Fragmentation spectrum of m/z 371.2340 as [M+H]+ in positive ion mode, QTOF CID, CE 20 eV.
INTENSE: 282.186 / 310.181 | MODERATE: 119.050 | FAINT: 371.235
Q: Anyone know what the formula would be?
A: C22H30N2O3
Q: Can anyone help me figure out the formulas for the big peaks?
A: 310.181 C20H24NO2+; 282.186 C19H24NO+; 119.050 C8H7O+
Q: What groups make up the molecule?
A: amide; alcohol; benzene ring
Q: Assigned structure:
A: Cc1ccc(C(=O)NC(C(=O)NCCO)C23CC4CC(CC(C4)C2)C3)cc1
